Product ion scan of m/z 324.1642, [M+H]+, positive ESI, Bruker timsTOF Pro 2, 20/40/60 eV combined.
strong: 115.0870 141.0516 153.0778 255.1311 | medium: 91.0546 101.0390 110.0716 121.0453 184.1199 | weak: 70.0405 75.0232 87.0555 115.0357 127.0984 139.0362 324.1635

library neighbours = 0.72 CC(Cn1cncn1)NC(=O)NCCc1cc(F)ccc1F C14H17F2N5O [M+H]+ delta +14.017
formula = C15H19F2N5O
fragments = 255.1311 C13H17F2N2O+; 184.1199 C7H14N5O+; 153.0778 C6H9N4O+; 141.0516 C8H7F2+; 121.0453 C8H6F+; 115.0870 C5H11N2O+; 110.0716 C5H8N3+; 101.0390 C8H5+
diagnostic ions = 91.0546 = benzyl/tropylium
groups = urea, benzene ring, aryl fluoride
smiles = CC(c1ccc(F)c(F)c1)N(C)C(=O)NCCCn1cncn1
name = 1-[1-(3,4-difluorophenyl)ethyl]-1-methyl-3-[3-(1H-1,2,4-triazol-1-yl)propyl]urea
